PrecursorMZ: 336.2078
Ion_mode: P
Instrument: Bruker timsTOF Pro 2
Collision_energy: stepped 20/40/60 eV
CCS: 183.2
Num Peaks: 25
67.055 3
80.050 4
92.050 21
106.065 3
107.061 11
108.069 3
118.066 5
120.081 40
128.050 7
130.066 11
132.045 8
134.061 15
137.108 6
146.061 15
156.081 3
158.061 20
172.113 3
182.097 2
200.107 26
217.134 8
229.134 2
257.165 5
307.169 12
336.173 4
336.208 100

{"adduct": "[M+H]+", "formula": "C21H25N3O", "groups": "lactam, secondary amine, benzene ring, pyridine", "smiles": "CCC(NC1CCC2(CC1)C(=O)Nc1ccccc12)c1ccncc1"}
